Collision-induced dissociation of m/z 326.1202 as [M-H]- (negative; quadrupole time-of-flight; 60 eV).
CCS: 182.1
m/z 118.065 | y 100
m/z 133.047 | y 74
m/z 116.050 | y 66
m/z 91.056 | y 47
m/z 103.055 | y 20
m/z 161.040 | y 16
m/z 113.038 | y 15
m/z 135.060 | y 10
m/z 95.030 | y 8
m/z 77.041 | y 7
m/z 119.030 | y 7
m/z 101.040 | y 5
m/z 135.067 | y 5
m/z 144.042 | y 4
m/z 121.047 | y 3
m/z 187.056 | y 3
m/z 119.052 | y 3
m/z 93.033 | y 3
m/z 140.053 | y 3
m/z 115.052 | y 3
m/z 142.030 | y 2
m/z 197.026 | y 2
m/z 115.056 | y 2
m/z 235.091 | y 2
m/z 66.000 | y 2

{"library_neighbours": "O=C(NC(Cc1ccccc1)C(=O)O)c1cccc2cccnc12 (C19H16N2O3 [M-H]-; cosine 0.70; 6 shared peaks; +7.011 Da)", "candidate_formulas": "C19H18FNO3 (+1.2 ppm), C11H23ClFN5OS (-6.5 ppm), C17H18ClN5 (+7.3 ppm); 47 CHNOPSFCl formulas within 10 ppm", "formula": "C19H18FNO3", "smiles": "O=C(O)C(Cc1ccccc1)NC(=O)C1CC1c1ccc(F)cc1"}
